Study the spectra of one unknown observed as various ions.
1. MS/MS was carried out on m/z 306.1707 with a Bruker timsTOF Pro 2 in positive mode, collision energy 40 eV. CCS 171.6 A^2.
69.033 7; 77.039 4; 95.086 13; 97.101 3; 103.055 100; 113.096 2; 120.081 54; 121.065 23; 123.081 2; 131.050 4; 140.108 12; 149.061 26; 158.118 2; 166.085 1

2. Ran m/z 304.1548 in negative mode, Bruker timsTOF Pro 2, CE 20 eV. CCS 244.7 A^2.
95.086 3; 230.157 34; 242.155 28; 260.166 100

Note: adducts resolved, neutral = 305.1634 from 306.1707 as [M+H]+, 305.1621 from 304.1548 as [M-H]-.
FORMULA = C17H23NO4
FRAGMENTS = from the [M-H]- precursor, 260.166 C16H22NO2-, 242.155 C16H20NO-, 230.157 C15H20NO-
SMILES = C1CC(C(=O)NC(C)(C(=O)O)c2ccccc2)C(C(C)C)O1
